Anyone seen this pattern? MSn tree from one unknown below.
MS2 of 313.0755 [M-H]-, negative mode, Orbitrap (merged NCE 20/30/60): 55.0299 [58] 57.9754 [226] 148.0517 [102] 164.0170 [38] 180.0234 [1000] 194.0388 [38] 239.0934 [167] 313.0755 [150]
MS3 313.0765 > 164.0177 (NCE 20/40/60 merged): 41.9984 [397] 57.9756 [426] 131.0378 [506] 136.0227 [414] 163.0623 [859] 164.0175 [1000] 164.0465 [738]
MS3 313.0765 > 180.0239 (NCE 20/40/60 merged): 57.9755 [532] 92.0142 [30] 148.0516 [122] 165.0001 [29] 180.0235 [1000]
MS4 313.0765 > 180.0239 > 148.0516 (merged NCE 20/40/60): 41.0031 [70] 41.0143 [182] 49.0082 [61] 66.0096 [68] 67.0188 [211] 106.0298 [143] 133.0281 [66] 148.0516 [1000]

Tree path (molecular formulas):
C15H13N4O2S- -(C7H7N3O)-> C8H6NOS-
C15H13N4O2S- -(C8H7NO)-> C7H6N3OS- -(S)-> C7H6N3O-
{"formula": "C15H14N4O2S", "smiles": "Cn1c(SCC(=O)Nc2ccccc2)nnc1-c1ccco1"}
